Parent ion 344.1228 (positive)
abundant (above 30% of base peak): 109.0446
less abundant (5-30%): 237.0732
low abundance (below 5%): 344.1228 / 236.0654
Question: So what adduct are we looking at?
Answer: [M+H]+
Question: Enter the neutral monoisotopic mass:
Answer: 343.1155
Question: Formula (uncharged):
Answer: C18H18FN3OS
Question: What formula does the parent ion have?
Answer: C18H19FN3OS+
Question: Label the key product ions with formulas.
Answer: 109.0446 C7H6F+
Question: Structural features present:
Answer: thioether, benzene ring, aryl fluoride
Question: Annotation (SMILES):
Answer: c1cc(CSc2nnc(COc3ccccc3C)n2C)ccc1F
Question: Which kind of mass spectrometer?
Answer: Orbitrap ID-X
Question: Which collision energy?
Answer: 30% (normalized)
